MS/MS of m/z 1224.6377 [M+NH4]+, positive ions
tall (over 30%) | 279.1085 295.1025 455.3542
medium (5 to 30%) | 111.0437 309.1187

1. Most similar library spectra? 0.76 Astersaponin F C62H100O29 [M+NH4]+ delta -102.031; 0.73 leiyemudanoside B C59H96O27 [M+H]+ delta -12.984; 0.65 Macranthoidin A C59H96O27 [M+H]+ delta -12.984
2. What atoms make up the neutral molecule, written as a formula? C58H94O26
3. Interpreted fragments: 455.3542 C30H47O3+, 111.0437 C6H7O2+
4. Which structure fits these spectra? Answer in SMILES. CC(C)=CC1CC(C)(O)C2C3CCC4C5(C)CCC(OC6OCC(O)C(OC7OC(COC8OC(CO)C(O)C(O)C8O)C(O)C(O)C7OC7OCC(O)C(O)C7O)C6OC6OC(C)C(O)C(O)C6O)C(C)(C)C5CCC4(C)C34COC2(C4)O1
5. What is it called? Jujuboside A
6. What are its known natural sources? Ziziphus jujuba, Ziziphus spina-christi, Ziziphus lotus
7. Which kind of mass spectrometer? Orbitrap ID-X
8. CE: 15% (normalized)
